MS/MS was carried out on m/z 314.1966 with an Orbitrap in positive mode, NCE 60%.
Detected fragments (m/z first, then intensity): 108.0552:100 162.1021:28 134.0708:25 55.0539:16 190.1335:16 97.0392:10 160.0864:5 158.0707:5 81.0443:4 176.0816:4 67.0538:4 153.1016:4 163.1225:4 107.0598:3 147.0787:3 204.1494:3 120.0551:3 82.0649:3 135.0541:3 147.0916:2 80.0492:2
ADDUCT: [M+H]+
CANDIDATE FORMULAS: C12H23F4N5 (+1.2 ppm), C13H28FNO6 (-2.4 ppm), C17H23N5O (-3.0 ppm); 10 CHNOPSFCl formulas within 5 ppm
FORMULA: C17H23N5O
FRAGMENTS: 190.1335 C11H16N3+; 162.1021 C9H12N3+; 160.0864 C9H10N3+; 158.0707 C9H8N3+; 134.0708 C7H8N3+; 108.0552 C5H6N3+; 97.0392 C4H5N2O+; 55.0539 C4H7+
SMILES: c1nccnc1N1CCC(COc2ccc(C(C)(C)C)nn2)C1
